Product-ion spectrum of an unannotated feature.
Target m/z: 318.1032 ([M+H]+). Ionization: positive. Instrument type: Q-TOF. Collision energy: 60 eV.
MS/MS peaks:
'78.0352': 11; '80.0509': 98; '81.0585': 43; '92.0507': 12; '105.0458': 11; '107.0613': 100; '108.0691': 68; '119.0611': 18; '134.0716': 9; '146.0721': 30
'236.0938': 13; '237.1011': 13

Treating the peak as [M+H]+ leaves a neutral of 318.1032 - 1.0073 = 317.0959 Da.
Against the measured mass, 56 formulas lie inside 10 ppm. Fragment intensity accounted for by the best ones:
C14H12F5N3 +2.5 ppm, 100%
C12H9F2N9 +3.2 ppm, 100%
C14H15N5O2S +4.0 ppm, 100%
Candidates C14H15N5O2S and C14H12F5N3 share identical fragment coverage; final call C14H15N5O2S (+4.0 ppm, RDBE 10).
Product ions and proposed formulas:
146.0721 C8H8N3+, loss of C6H8N2O2S
134.0716 C7H8N3+, loss of C7H8N2O2S
108.0691 C6H8N2+, loss of C8H8N3O2S
107.0613 C6H7N2+, loss of C8H9N3O2S
105.0458 C6H5N2+, loss of C8H11N3O2S
92.0507 C6H6N+, loss of C8H10N4O2S
80.0509 C5H6N+, loss of C9H10N4O2S
78.0352 C5H4N+, loss of C9H12N4O2S
With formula C14H15N5O2S, the structure that explains the spectrum is Cc1ccc(NS(=O)(=O)c2cnc3c(c2)c(C)nn3C)nc1.
